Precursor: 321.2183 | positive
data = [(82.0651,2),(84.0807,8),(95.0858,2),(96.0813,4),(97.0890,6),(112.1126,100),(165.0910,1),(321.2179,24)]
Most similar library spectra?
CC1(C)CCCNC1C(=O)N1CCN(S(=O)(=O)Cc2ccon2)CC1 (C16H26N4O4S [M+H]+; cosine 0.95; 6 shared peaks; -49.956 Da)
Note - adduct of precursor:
[M+H]+
Molecule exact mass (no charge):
320.2100
Composition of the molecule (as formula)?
C18H28N2O3
Exercise: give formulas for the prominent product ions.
112.1126 C7H14N+; 97.0890 C6H11N+; 84.0807 C5H10N+
Class-specific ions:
84.0807 = tetrahydropyridinium (piperidine type)
Q: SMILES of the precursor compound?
C(CNC(=O)C1NCCCC1(C)C)c1ccc(OC)c(OC)c1
Instrument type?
Bruker timsTOF Pro 2
Which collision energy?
stepped 20/40/60 eV
CCS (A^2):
172.5
